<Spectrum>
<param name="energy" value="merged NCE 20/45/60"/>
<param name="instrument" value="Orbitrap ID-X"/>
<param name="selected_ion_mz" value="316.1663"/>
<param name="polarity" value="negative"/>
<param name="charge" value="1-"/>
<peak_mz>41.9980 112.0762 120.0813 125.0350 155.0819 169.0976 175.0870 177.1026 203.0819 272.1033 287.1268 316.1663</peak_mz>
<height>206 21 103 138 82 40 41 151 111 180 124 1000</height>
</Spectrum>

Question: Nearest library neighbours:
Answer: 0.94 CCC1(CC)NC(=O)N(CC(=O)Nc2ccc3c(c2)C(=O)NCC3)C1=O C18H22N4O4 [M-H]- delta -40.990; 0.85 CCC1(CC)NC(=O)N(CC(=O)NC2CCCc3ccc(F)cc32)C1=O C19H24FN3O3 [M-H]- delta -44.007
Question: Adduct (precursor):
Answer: [M-H]-
Question: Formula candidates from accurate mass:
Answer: C14H27ClF3NO (+0.8 ppm), C17H23N3O3 (-1.2 ppm), C12H26F3N3OS (-4.1 ppm); 14 CHNOPSFCl formulas within 5 ppm
Question: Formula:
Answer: C17H23N3O3
Question: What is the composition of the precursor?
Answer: C17H22N3O3-
Question: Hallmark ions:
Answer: 41.9980 = cyanate
Question: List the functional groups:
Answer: amide; imide; urea; benzene ring
Question: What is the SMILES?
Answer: CCC1(CC)NC(=O)N(CC(=O)Nc2cc(C)cc(C)c2)C1=O
